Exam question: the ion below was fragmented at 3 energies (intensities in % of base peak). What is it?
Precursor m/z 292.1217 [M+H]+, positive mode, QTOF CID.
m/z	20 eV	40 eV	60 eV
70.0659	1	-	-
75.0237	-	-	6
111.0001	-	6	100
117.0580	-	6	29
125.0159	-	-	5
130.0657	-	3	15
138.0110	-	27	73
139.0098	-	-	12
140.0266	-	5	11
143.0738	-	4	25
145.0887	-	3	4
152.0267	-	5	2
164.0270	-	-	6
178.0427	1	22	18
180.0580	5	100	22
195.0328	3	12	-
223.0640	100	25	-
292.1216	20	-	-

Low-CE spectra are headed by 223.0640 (C11H12ClN2O+); high-CE spectra are headed by 111.0001 (C6H4Cl+).
What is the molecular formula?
C15H18ClN3O
Proposed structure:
C=C1CN(C(=O)NC2CCN(c3ccc(Cl)cc3)C2)C1
What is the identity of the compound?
N-[1-(4-chlorophenyl)pyrrolidin-3-yl]-3-methylideneazetidine-1-carboxamide
